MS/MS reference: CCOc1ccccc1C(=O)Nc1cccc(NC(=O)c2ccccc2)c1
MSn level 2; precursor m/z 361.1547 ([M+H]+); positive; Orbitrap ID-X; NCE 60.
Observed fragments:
Minor: m/z 93.033
Intermediate: m/z 149.059 / 131.049 / 105.033 / 103.054 / 95.049 / 93.070 / 91.054 / 65.038 / 55.018
Dominant: m/z 121.064 / 121.028
